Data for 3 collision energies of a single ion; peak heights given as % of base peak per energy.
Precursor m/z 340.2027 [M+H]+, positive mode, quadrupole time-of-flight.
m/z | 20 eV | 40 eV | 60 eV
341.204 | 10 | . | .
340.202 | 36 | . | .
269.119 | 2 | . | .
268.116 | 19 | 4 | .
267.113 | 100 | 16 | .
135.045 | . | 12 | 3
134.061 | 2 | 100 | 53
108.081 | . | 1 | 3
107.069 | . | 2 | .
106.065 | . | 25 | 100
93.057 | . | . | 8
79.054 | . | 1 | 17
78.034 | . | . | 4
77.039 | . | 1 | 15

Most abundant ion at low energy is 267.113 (C16H15N2O2+); at high energy it is 106.065 (C7H8N+).
- Top-ranked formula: C20H25N3O2
- Which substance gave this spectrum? N-(butan-2-yl)-3-methyl-4-[3-(pyridin-4-yl)propanamido]benzamide
- Give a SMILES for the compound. CCC(C)NC(=O)c1ccc(NC(=O)CCc2ccncc2)c(C)c1
